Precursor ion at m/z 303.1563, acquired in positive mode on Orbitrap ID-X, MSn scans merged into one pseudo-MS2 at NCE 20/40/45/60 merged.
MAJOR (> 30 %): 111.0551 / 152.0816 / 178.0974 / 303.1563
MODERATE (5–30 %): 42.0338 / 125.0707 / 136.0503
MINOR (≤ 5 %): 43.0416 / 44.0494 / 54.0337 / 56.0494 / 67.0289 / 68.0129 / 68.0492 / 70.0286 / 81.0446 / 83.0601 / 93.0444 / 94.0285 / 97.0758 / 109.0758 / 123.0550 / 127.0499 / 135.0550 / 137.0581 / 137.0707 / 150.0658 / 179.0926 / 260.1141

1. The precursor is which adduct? [M+H]+
2. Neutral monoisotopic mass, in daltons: 302.1491
3. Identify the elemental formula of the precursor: C14H19N6O2+
4. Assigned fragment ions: 178.0974 C9H12N3O+, 152.0816 C7H10N3O+, 137.0707 C7H9N2O+, 136.0503 C6H6N3O+, 111.0551 C5H7N2O+, 56.0494 C3H6N+, 42.0338 C2H4N+
5. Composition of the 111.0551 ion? C5H7N2O+
6. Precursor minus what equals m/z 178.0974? C5H7N3O
7. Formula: C14H18N6O2
8. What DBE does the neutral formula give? 9
9. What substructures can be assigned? methoxy; piperazine; pyrimidine
10. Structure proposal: COc1cc(N2CCN(c3nccn(C)c3=O)CC2)ncn1
